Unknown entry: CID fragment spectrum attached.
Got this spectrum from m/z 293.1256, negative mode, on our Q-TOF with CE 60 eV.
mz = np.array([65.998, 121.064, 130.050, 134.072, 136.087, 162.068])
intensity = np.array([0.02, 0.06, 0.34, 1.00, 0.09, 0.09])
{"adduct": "[M-H]-", "formula": "C13H18N4O4", "groups": "carboxylic acid; amide; morpholine", "smiles": "C1CC1c1nc(CC(=O)N2CCOCC2C(=O)O)n(C)n1"}
